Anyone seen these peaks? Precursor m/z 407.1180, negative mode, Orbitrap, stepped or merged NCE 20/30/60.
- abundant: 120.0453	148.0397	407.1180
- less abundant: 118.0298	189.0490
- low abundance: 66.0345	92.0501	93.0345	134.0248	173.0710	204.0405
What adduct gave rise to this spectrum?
[M-H]-
What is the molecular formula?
C21H20N4O3S
In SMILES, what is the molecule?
c12ccccc1oc(=O)n2CC(=O)NCCn1nc(-c2cccs2)cc1C1CC1
